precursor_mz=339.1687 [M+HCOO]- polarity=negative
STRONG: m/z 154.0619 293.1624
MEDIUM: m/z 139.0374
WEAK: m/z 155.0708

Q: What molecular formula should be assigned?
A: C14H22N4O3
Q: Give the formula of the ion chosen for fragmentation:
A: C15H23N4O5-
Q: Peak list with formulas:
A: 293.1624 C14H21N4O3-; 154.0619 C6H8N3O2-
Q: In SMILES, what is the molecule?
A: COC(=O)c1cc(NC(=O)NCC2(C(C)C)CC2)n(C)n1
Q: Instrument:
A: Bruker timsTOF Pro 2
Q: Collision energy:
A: 20/40/60 eV combined
Q: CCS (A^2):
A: 266.3
